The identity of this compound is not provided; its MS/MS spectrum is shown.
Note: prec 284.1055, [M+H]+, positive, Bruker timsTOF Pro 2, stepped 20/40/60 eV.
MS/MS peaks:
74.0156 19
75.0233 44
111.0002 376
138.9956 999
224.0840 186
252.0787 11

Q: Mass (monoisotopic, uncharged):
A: 283.0975
Q: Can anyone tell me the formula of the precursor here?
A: C14H19ClNO3+
Q: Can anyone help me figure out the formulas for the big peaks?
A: 224.0840 C12H15ClNO+, 138.9956 C7H4ClO+, 111.0002 C6H4Cl+, 75.0233 C6H3+
Q: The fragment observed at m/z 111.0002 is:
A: C6H4Cl+
Q: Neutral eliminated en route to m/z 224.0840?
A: C2H4O2
Q: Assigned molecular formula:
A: C14H18ClNO3
Q: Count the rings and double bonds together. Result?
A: 6
Q: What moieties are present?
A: ester; amide; methoxy; benzene ring; aryl chloride
Q: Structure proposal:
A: COC(=O)C(CC(C)C)NC(=O)c1ccccc1Cl
